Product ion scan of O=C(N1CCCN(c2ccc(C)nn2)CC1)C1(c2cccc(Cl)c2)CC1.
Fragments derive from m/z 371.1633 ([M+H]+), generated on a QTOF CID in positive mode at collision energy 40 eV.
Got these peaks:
large [above 30% of base peak] at m/z 151.032.
medium [5-30%] at m/z 116.063, 115.055, 371.164.
small [below 5%] at m/z 179.027, 150.103, 193.146, 236.084, 191.130.
